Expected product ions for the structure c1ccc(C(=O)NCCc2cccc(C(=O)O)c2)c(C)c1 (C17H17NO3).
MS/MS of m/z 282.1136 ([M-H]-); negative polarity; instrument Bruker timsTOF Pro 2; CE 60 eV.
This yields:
m/z 81.0219 i 17
m/z 82.0301 i 100
m/z 91.0558 i 78
m/z 116.0500 i 24
m/z 134.0589 i 8
m/z 193.0761 i 9
Ion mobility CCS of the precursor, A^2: 171.6
